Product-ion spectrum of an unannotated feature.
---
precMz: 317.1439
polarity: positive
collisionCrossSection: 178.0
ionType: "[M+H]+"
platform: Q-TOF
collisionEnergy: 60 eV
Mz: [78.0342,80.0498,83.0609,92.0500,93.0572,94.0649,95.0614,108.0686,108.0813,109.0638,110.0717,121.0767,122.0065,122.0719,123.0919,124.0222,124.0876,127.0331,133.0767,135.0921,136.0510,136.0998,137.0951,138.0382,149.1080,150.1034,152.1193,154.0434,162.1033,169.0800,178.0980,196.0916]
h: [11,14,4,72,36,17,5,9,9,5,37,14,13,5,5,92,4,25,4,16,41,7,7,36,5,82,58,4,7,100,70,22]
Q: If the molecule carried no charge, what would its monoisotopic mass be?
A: 316.1358
Q: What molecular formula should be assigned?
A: C16H20N4OS
Q: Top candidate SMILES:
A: Cn1nc2c(c1NC(=O)CSCc1ccccn1)CCCC2
